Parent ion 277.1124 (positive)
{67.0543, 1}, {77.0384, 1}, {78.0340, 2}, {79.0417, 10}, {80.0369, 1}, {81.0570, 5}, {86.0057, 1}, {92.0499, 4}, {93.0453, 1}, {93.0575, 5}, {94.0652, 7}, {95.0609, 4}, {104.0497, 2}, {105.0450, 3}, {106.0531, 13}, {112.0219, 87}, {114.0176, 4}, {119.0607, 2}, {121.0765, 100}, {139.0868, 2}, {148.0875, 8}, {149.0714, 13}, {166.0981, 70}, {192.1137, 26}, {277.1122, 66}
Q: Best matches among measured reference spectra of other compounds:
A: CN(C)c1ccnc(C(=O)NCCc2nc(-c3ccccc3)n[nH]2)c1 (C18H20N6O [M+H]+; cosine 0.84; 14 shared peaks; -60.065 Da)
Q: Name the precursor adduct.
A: [M+H]+
Q: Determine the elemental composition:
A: C13H16N4OS
Q: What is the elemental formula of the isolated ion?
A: C13H17N4OS+
Q: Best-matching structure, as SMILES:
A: CC(NC(=O)c1cc(N(C)C)ccn1)c1nccs1
Q: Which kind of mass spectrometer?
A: Bruker timsTOF Pro 2
Q: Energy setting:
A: stepped 20/40/60 eV
Q: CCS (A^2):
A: 164.0
